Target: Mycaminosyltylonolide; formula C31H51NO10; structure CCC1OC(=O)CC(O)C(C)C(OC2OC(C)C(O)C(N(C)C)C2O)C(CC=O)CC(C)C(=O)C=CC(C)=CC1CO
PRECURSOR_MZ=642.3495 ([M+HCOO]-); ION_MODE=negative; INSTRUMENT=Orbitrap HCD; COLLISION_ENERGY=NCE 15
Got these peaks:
strong (>30%): 566.3333 297.1851 287.1645 269.1538 59.0133
medium (5-30%): 642.3500 548.3233 538.3022 405.2272 387.2169 375.2175 347.1860 315.1958 250.1288 125.0602 116.0711
